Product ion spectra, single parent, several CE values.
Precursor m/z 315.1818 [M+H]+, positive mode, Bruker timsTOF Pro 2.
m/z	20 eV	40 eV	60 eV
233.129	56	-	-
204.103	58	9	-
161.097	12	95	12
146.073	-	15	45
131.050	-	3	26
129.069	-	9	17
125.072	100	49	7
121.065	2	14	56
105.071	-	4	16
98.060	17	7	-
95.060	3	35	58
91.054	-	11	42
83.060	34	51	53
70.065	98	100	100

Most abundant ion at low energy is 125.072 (C6H9N2O+); at high energy it is 70.065 (C4H8N+).
Determine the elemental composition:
C17H22N4O2
SMILES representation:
COc1ccc(C2CCCN2C(=O)NCc2c[nH]nc2C)cc1
